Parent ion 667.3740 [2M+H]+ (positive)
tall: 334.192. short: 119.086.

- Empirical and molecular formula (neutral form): C21H23N3O
- Substructures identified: amide, benzene ring, pyridine
- Resolved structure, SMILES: Cc1ccc(CN(C(=O)Cc2c[nH]c3ncccc23)C2CC2)cc1C
- MS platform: Bruker timsTOF Pro 2
- Collision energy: 40 eV
- Collision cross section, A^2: 254.6
